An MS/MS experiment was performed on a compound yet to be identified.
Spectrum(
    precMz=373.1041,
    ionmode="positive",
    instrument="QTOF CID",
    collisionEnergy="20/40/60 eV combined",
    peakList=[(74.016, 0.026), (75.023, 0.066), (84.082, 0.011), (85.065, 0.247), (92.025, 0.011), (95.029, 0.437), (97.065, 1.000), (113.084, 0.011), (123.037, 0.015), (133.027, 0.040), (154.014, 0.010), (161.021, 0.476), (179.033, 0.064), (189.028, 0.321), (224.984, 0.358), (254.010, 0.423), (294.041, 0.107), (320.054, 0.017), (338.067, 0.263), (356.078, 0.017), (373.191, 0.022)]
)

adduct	[M+NH4]+
formula	C13H16F3NO5S
smiles	CC1OCCC1(O)CNS(=O)(=O)c1cccc(OC(F)(F)F)c1
name	N-[(3-hydroxy-2-methyloxolan-3-yl)methyl]-3-(trifluoromethoxy)benzene-1-sulfonamide
